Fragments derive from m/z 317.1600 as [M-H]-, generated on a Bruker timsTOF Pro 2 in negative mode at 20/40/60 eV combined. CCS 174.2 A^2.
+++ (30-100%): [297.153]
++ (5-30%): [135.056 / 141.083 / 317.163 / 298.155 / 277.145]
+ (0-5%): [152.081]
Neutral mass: 318.1667
Predicted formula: C14H21F3N4O
Which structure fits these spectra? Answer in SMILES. n1(C)nccc1CCC(=O)NC1CCCN(CC(F)(F)F)C1
